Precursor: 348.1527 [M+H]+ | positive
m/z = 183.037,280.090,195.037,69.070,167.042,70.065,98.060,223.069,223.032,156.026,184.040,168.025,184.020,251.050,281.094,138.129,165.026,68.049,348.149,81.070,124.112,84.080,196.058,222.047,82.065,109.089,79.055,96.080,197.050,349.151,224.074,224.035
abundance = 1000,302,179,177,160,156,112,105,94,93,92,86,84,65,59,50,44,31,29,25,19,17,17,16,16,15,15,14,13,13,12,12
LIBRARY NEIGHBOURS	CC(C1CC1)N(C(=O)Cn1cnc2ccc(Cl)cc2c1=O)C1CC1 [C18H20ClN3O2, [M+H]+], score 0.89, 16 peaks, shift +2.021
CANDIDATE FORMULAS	C18H19F2N3O2 (+2.6 ppm), C17H24ClF2NO2 (-2.7 ppm), C12H21N5O7 (+3.8 ppm), C12H21F4N3O4 (-4.0 ppm); 60 CHNOPSFCl formulas within 10 ppm
FORMULA	C18H19F2N3O2
SMILES	CC(C1CC1)N(C(=O)Cn1cnc2cc(F)c(F)cc2c1=O)C1CC1
INSTRUMENT	Bruker timsTOF Pro 2
COLLISION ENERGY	40 eV
CCS	181.9
